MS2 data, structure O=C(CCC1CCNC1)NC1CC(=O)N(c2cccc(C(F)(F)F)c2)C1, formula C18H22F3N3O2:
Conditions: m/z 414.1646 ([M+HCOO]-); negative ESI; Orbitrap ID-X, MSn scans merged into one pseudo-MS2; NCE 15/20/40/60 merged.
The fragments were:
major (30-100%): 41.9984; 141.1033; 226.0485; 368.1590
moderate (5-30%): 44.9977; 52.0191; 145.0270; 160.0377; 184.0377; 201.0643
minor (0-5%): 158.0410; 171.0427; 178.0473; 196.0378; 326.1487
